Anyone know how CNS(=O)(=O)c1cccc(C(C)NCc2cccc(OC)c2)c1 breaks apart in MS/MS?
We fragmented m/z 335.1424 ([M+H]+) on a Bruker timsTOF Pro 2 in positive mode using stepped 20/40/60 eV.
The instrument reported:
strong (>30%): 121.0654 [C8H9O+] 91.0544 [C7H7+]
medium (5-30%): 198.0578 [C9H12NO2S+] 77.0385 [C6H5+] 105.0699 [C8H9+]
weak (<5%): 103.0547 [C8H7+] 105.0674 138.0930 [C8H12NO+] 169.0310 [C8H9O2S+] 78.0484 150.0915 [C9H12NO+] 101.0378 [C8H5+]
CCS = 183.7
